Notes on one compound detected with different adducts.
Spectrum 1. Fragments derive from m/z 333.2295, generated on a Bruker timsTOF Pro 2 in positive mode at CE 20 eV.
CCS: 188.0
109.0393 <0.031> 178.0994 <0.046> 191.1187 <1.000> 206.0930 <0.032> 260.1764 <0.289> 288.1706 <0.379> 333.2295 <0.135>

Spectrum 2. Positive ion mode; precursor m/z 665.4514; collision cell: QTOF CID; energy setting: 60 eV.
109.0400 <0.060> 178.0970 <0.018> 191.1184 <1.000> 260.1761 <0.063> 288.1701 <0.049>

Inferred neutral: 332.2222 from 333.2295 as [M+H]+; 332.2221 from 665.4514 as [2M+H]+
What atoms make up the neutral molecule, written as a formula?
C18H28N4O2
Product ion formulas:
from the [M+H]+ precursor, 288.1706 C16H22N3O2+, 260.1764 C15H22N3O+, 206.0930 C10H12N3O2+, 191.1187 C11H15N2O+, 178.0994 C9H12N3O+
Enter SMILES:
Cc1c(C(=O)N2CCCC2C(=O)N(C)C)cnn1C1CCCCC1
Common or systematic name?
1-(1-cyclohexyl-5-methyl-1H-pyrazole-4-carbonyl)-N,N-dimethylpyrrolidine-2-carboxamide
